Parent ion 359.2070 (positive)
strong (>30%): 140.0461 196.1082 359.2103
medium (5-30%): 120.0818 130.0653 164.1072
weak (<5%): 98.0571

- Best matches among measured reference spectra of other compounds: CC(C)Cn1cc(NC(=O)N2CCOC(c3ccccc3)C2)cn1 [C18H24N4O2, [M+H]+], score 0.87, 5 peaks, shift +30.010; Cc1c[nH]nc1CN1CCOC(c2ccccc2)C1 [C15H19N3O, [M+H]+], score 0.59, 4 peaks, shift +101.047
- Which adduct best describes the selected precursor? [M+H]+
- Which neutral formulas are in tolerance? C19H26N4O3 (-2.1 ppm), C16H27FN4O4 (-5.3 ppm), C13H28F2N4O5 (-8.5 ppm); 48 CHNOPSFCl formulas within 10 ppm
- Write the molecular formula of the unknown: C19H26N4O3
- Report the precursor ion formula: C19H27N4O3+
- What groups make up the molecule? secondary amine; tertiary amine; benzene ring; morpholine; imidazole
- Elucidated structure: CN1CCOC(CNCc2cccc3c2OCCO3)C1c1cncn1C
- Instrument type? Bruker timsTOF Pro 2
- Energy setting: stepped 20/40/60 eV
- Collision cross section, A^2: 194.6
